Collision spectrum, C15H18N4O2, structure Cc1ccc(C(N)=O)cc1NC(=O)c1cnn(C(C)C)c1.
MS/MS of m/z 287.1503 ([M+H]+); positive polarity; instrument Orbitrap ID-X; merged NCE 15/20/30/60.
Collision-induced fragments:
DOMINANT, > 30 %: [95.0242	270.1239]
INTERMEDIATE, 5–30 %: [137.0714	228.0771	287.1504]
MINOR, ≤ 5 %: [79.0544	108.0811	200.0829]
